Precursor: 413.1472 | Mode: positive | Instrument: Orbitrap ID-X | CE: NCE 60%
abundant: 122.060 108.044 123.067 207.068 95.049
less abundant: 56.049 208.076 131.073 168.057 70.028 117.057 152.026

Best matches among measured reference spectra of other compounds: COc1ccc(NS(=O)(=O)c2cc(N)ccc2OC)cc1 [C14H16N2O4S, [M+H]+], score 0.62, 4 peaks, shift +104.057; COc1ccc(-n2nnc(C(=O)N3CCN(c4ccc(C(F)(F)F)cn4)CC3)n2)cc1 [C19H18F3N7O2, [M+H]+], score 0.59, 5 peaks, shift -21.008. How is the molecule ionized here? [M+H]+. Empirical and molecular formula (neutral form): C20H21ClN6O2. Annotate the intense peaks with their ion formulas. 207.068 C11H12ClN2+, 168.057 C9H11ClN+, 152.026 C8H7ClN+, 131.073 C9H9N+, 117.057 C8H7N+, 95.049 C6H7O+, 70.028 C3H4NO+, 56.049 C3H6N+. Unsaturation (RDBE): 13. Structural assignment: C1CN(c2cc(Cl)ccc2C)CCN1C(=O)c1nnn(-c2ccc(OC)cc2)n1.
